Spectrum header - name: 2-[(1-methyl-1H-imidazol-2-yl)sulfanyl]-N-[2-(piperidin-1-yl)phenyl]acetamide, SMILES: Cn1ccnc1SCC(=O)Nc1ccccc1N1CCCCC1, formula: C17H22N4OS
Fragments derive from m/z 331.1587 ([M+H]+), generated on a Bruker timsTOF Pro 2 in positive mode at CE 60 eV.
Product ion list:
TALL: 82.0527 [C4H6N2+] 83.0605 [C4H7N2+] 95.0604 113.0169 [C4H5N2S+] 119.0606 [C7H7N2+] 127.0326 [C5H7N2S+] 133.0763 [C8H9N2+] | MEDIUM: 71.9905 [C2H2NS+] 92.0496 [C6H6N+] 130.0652 [C9H8N+] 131.0622 132.0684 [C8H8N2+] 145.0761 [C9H9N2+] 147.0553 [C8H7N2O+] 161.0709 [C9H9N2O+] 173.1075 [C11H13N2+]
